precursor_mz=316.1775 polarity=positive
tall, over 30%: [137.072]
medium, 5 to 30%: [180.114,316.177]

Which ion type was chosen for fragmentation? [M+H]+. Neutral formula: C16H21N5O2. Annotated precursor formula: C16H22N5O2+. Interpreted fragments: 180.114 C9H14N3O+; 137.072 C7H9N2O+. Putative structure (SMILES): C1(c2noc(C3CCN(C(=O)c4cn[nH]c4C(C)C)C3)n2)CC1. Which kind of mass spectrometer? Bruker timsTOF Pro 2. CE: 20 eV. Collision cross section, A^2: 174.5.
